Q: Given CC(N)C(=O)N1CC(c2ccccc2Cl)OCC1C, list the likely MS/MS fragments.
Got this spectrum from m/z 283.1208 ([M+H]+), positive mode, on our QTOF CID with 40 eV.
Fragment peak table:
{212.0844, 33} | {194.0736, 10} | {158.0972, 2} | {154.0423, 100} | {139.0314, 3} | {137.0159, 3} | {125.0154, 2} | {119.0733, 26} | {118.0657, 31} | {117.0584, 2} | {91.0545, 5}
Collision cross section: 159.4
